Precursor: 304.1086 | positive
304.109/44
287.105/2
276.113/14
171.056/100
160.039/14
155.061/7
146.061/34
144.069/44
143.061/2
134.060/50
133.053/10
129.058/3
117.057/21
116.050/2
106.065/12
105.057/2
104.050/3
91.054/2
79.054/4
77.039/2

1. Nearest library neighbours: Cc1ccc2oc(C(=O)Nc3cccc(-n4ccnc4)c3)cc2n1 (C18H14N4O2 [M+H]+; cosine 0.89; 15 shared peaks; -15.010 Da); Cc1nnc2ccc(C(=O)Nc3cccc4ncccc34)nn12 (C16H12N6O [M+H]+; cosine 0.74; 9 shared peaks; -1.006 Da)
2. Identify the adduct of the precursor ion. [M+H]+
3. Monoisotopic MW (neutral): 303.1008
4. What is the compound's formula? C18H13N3O2
5. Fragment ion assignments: 276.113 C17H14N3O+; 171.056 C10H7N2O+; 160.039 C9H6NO2+; 144.069 C9H8N2+; 134.060 C8H8NO+; 133.053 C8H7NO+; 117.057 C8H7N+; 106.065 C7H8N+
6. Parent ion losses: CO (carbon monoxide) to 276.113
7. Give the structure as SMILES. Cc1ccc2oc(C(=O)Nc3cccc4cnccc34)cc2n1
8. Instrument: Bruker timsTOF Pro 2
9. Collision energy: 40 eV
10. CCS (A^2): 179.1
